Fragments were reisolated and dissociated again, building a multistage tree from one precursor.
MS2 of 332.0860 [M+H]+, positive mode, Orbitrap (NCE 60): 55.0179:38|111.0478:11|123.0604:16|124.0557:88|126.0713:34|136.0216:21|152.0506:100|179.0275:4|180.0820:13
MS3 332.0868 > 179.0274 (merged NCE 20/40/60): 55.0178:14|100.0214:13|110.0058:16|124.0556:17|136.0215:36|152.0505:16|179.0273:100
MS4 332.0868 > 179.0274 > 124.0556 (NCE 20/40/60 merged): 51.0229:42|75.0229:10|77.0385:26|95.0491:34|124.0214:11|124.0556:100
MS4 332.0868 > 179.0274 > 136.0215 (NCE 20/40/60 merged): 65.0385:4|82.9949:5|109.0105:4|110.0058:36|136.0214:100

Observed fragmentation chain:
C16H15FN3O2S+ -(C8H8FNO)-> C8H7N2OS+ -(CHNO)-> C7H6NS+
formula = C16H14FN3O2S
smiles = s1cccc1-c1noc(CCC(=O)N(C)c2ccccc2F)n1
